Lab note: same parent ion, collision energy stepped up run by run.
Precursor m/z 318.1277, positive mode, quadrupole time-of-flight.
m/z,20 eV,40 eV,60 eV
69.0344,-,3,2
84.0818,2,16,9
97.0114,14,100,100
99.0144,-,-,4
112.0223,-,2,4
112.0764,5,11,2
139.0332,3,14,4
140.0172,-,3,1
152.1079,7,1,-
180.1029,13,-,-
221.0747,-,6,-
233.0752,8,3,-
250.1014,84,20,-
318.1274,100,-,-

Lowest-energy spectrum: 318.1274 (C16H20N3O2S+) on top. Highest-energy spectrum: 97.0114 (C5H5S+) on top.
{"adduct": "[M+H]+", "formula": "C16H19N3O2S", "smiles": "O=C(C1CC1)N1CCCC(c2nc(Cc3cccs3)no2)C1"}
